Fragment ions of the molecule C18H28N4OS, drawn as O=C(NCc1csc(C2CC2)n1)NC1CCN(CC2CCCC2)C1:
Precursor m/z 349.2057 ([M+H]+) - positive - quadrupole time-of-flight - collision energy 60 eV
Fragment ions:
(68.049, 11) C4H6N+
(70.065, 27) C4H8N+
(70.995, 34)
(83.085, 13) C6H11+
(84.081, 3) C5H10N+
(85.039, 11) C3H5N2O+
(113.071, 15) C5H9N2O+
(138.038, 100) C7H8NS+
(152.144, 4) C10H18N+
(169.171, 2) C10H21N2+
(195.150, 8) C11H19N2O+
Ion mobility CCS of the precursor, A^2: 188.9
